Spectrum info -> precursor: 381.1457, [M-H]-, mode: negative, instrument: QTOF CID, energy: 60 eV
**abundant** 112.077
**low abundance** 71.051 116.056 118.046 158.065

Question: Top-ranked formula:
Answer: C22H23FN2OS
Question: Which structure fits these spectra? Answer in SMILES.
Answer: O=C(CCc1c(-c2ccccc2)[nH]c2ccc(F)cc12)NC1CCSCC1
Question: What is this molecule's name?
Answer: 3-(5-fluoro-2-phenyl-1H-indol-3-yl)-N-(thian-4-yl)propanamide
